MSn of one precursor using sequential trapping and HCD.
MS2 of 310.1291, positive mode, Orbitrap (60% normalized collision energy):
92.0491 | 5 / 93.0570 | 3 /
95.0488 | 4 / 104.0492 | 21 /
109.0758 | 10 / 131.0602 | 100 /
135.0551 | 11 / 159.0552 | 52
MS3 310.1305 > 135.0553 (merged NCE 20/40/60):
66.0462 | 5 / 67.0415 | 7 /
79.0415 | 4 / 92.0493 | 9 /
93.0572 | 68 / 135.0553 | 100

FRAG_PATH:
C16H16N5O2+ -(C9H9N3O)-> C7H7N2O+
What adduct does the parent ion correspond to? [M+H]+. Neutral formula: C16H15N5O2. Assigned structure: O=C(NCc1cccnc1)NCc1nccnc1-c1ccco1.
